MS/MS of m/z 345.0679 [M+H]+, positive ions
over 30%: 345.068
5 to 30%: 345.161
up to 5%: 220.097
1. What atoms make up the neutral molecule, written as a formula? C15H13ClN6S
2. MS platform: Orbitrap ID-X
3. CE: NCE 15
